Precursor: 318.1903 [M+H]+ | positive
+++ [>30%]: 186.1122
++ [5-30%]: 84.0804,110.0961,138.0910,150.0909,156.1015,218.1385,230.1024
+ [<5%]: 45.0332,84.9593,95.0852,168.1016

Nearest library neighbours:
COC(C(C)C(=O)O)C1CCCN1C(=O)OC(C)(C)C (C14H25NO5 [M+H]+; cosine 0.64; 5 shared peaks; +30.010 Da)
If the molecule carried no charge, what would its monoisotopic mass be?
317.1838
Best-fit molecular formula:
C15H27NO6
Canonical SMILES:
COCOC(C(C)C(=O)O)C1CCCN1C(=O)OC(C)(C)C
Name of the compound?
Monomethyl auristatin E intermediate-2
Instrument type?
Orbitrap ID-X
Energy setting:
stepped or merged NCE 20/30/60
